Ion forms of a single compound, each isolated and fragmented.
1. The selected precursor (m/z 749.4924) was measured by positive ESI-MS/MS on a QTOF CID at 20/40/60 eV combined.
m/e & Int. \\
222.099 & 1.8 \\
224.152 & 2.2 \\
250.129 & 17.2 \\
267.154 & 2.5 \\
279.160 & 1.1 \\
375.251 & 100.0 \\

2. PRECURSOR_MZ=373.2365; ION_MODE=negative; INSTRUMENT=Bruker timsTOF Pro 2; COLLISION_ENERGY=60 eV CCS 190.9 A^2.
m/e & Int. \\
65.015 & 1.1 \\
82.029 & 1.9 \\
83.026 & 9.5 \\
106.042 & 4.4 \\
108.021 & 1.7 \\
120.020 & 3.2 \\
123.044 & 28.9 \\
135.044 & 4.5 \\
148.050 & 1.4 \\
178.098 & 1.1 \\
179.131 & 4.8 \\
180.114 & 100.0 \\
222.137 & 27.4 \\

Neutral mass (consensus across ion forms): 374.2426 from 749.4924 as [2M+H]+, 374.2438 from 373.2365 as [M-H]-
Formula	C19H30N6O2
Fragments	from the [2M+H]+ precursor, 375.251 C19H31N6O2+, 250.129 C11H16N5O2+
Smiles	CN(Cc1cc(=O)[nH]c(N)n1)C1CCN(C(=O)NCC2(C3CC3)CCC2)C1
